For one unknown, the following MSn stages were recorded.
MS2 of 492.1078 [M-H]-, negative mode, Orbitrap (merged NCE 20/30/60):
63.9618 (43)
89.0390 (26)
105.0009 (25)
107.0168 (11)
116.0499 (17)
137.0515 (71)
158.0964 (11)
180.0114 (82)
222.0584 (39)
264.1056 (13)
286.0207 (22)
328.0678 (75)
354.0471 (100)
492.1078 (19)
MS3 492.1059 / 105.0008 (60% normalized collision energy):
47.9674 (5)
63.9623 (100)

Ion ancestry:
C22H23FN3O5S2-, minus C19H18FN3O3S gives C3H5O2S-
formula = C22H24FN3O5S2
smiles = CCCS(=O)(=O)c1c(S(=O)(=O)CCC)c2ccccn2c1C(=O)NN=Cc1cccc(F)c1
